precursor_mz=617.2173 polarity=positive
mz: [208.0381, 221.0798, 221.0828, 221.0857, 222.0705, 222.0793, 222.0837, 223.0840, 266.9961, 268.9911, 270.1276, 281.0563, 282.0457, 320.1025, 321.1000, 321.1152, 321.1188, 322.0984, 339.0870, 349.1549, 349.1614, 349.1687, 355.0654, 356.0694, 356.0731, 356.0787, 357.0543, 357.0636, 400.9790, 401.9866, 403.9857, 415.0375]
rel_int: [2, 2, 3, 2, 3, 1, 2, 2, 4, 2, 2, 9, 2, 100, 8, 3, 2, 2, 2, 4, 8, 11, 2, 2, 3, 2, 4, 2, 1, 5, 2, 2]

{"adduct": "[2M+Na]+", "formula": "C13H19N3O3S", "smiles": "COCc1nc(C(=O)N2CCNC(=O)C2C(C)C)cs1", "instrument": "Bruker timsTOF Pro 2", "collision_energy": "40 eV", "ccs": "221.3"}
